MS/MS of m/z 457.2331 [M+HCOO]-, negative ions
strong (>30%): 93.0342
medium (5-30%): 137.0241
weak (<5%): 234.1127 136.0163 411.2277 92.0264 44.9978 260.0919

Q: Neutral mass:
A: 412.2362
Q: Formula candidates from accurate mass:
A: C20H36F3O3P (-1.3 ppm), C22H31F3N2O2 (+2.8 ppm), C24H32N2O4 (-3.2 ppm), C12H32N10O4S (+4.9 ppm); 34 CHNOPSFCl formulas within 5 ppm
Q: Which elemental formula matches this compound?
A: C24H32N2O4
Q: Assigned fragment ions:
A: 234.1127 C13H16NO3-, 137.0241 C7H5O3-, 93.0342 C6H5O-
Q: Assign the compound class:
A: Benzoic acids and derivatives
Q: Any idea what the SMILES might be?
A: O=C(NC1CCC(Oc2ccc(C(=O)O)cc2)CC1)NC12CC3CC(CC(C3)C1)C2
Q: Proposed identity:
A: trans-AUCB
Q: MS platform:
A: Orbitrap ID-X
Q: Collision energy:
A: NCE 60%
